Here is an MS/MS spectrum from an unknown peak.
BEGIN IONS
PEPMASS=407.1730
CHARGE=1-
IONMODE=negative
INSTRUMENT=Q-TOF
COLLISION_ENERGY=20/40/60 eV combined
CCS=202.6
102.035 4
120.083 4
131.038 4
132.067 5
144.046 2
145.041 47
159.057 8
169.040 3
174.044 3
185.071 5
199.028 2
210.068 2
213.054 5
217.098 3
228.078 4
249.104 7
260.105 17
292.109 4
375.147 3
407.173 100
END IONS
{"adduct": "[M-H]-", "formula": "C22H24N4O4", "smiles": "COCCN(CC(=O)Nc1cccc(C)c1C)C(=O)c1n[nH]c(=O)c2ccccc12", "name": "N-(2,3-dimethylphenyl)-2-[N-(2-methoxyethyl)-1-(4-oxo-3,4-dihydrophthalazin-1-yl)formamido]acetamide"}
